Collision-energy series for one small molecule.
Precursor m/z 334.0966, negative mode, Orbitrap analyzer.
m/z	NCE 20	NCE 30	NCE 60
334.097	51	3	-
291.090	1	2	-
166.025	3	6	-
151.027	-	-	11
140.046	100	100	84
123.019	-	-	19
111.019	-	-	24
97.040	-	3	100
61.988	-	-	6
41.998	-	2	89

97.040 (C4H5N2O-) becomes the base peak at high energy, while 140.046 (C5H6N3O2-) holds that role at low energy.
The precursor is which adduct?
[M-H]-
Formula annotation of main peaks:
140.046 C5H6N3O2-; 123.019 C5H3N2O2-; 111.019 C4H3N2O2-; 97.040 C4H5N2O-; 41.998 CNO-
Which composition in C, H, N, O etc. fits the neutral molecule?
C16H18ClN3O3
Enter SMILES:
C(C)CC(C(=O)NCc1cc(=O)[nH]c(=O)[nH]1)c1ccc(Cl)cc1
